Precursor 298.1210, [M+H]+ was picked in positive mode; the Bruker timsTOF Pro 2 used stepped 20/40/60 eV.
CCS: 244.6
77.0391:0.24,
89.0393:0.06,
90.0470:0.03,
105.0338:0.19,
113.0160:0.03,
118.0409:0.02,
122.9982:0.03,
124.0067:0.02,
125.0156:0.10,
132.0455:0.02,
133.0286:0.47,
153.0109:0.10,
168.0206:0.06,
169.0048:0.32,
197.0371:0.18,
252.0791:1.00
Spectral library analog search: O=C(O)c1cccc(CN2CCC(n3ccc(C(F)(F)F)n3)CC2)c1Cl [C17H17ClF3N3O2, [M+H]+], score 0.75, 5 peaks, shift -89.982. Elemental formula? C15H20ClNO3. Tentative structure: N(Cc1ccc(Cl)c(C(=O)OCC)c1)C(=O)C(C)(C)C.
